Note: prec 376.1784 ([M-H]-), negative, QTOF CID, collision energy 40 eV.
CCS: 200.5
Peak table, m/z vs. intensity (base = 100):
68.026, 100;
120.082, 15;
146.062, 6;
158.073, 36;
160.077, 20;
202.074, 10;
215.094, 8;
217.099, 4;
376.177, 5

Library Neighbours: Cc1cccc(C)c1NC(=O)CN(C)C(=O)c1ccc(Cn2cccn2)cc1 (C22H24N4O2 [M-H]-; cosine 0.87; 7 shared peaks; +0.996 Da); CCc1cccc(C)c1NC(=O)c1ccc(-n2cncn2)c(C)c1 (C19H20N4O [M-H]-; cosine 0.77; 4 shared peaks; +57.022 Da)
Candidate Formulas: C21H23N5O2 (+1.3 ppm), C10H26ClF2N9O2 (-2.5 ppm), C14H28FN7S2 (+6.7 ppm); 60 CHNOPSFCl formulas within 10 ppm
Formula: C21H23N5O2
Fragments: 160.077 C10H10NO-; 158.073 C9H8N3-; 68.026 C2H2N3-
Groups: amide; benzene ring
Smiles: Cc1cccc(NC(=O)CN(C)C(=O)c2ccc(Cn3cncn3)cc2)c1C
